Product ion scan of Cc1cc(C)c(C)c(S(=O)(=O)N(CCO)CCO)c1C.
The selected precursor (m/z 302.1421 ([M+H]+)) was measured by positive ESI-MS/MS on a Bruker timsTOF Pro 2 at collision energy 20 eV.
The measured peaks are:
tall (>30%)	88.0758 [C4H10NO+] 133.1017 [C10H13+]
medium (5-30%)	70.0656 [C4H8N+] 302.1424 [C14H24NO4S+]
short (<5%)	104.0708 [C4H10NO2+] 135.1176 [C10H15+] 150.0231 [C4H8NO3S+] 284.1318 [C14H22NO3S+]
Ion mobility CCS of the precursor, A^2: 162.2
